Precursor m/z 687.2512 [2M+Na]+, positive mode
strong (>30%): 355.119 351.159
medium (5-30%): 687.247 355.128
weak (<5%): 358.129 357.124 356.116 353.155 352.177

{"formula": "C16H20N4O2S", "precursor_ion": "C32H40N8NaO4S2+", "instrument": "Bruker timsTOF Pro 2", "collision_energy": "20/40/60 eV combined", "ccs": "266.2"}
